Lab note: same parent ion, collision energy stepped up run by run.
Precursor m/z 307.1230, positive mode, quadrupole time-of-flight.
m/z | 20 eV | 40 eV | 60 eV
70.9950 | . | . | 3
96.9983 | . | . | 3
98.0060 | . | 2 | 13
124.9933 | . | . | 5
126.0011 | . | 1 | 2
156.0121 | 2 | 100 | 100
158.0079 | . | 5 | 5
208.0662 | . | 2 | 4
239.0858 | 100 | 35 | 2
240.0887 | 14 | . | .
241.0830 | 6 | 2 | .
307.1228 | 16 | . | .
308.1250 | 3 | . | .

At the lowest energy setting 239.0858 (C11H15N2O2S+) is the base peak; at the highest, 156.0121 (C6H6NO2S+) is.
{"adduct": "[M+H]+", "fragments": "239.0858 C11H15N2O2S+, 156.0121 C6H6NO2S+, 98.0060 C4H4NS+", "formula": "C14H18N4O2S", "smiles": "c1ccn(CC2CCCN2C(=O)c2csc(COC)n2)n1", "name": "2-(methoxymethyl)-4-{2-[(1H-pyrazol-1-yl)methyl]pyrrolidine-1-carbonyl}-1,3-thiazole"}
